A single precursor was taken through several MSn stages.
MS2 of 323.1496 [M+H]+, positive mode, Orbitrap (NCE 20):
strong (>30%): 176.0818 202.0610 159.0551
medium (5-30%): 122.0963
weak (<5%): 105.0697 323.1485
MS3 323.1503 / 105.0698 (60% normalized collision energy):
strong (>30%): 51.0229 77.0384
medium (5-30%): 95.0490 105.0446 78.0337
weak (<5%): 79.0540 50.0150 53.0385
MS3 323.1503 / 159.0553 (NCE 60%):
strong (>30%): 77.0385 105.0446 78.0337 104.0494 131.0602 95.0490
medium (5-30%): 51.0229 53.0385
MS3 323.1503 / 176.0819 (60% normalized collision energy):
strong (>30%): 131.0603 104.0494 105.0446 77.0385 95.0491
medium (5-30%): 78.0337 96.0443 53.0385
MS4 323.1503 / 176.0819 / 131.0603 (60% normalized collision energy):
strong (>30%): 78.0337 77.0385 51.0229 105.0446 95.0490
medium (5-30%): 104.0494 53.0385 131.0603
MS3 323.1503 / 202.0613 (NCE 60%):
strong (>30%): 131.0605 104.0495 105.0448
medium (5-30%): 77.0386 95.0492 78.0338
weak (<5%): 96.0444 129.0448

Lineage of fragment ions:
C18H19N4O2+, minus C10H10N4O2 gives C8H9+
C18H19N4O2+, minus C9H12N2O gives C9H7N2O+
C18H19N4O2+, minus C9H9NO gives C9H10N3O+, minus CH3NO gives C8H7N2+
C18H19N4O2+, minus C8H11N gives C10H8N3O2+
Elemental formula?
C18H18N4O2
What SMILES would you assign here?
n1ccnc(-c2ccoc2)c1CNC(=O)NCCc1ccccc1
Common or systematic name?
3-{[3-(furan-3-yl)pyrazin-2-yl]methyl}-1-(2-phenylethyl)urea
